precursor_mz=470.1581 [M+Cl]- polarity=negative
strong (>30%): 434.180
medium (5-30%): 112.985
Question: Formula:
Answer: C21H24F3N5O2
Question: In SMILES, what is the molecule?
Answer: Cn1c(CNC(=O)C2CCC2)nc2c1CN(C(=O)Nc1ccc(C(F)(F)F)cc1)CC2
Question: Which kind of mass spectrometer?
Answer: Orbitrap ID-X
Question: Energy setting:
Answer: 20% (normalized)
